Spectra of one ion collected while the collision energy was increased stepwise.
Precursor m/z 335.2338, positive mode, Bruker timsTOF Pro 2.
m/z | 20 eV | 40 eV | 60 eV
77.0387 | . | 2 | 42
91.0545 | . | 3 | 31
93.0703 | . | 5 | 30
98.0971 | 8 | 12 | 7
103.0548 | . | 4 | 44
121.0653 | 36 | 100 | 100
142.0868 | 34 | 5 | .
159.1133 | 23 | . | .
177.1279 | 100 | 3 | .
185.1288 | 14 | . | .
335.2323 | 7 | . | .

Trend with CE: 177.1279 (C12H17O+) dominant early, 121.0653 (C8H9O+) dominant late.
What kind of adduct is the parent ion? [M+H]+
Note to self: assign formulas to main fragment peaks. 185.1288 C9H17N2O2+; 177.1279 C12H17O+; 159.1133 C7H15N2O2+; 142.0868 C7H12NO2+; 121.0653 C8H9O+; 103.0548 C8H7+; 98.0971 C6H12N+; 93.0703 C7H9+
Best-fit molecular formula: C19H30N2O3
What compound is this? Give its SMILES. OC(C)C1CCN(C(=O)NC(C)c2ccc(OCC(C)C)cc2)C1
